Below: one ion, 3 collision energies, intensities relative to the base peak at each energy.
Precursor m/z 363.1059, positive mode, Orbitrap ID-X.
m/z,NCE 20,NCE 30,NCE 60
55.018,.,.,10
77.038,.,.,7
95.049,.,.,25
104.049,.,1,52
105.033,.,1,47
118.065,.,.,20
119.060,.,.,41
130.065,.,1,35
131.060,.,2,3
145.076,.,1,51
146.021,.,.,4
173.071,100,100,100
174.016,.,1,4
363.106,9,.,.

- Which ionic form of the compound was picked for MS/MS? [M+H]+
- Determine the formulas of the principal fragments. 173.071 C10H9N2O+; 145.076 C9H9N2+; 119.060 C7H7N2+
- Which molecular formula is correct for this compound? C17H13F3N4O2
- Please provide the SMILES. O=C(NCCc1nnc(-c2ccccc2)o1)c1ccnc(C(F)(F)F)c1
